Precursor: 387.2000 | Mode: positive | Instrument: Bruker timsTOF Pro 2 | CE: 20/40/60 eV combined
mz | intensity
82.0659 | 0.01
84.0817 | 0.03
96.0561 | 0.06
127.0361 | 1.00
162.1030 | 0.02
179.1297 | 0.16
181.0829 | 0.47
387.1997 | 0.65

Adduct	[M+H]+
Formula	C21H24F2N4O
Smiles	O=C(N1CCC(Nc2cccnn2)CC1)C1(c2ccc(F)cc2F)CCCC1
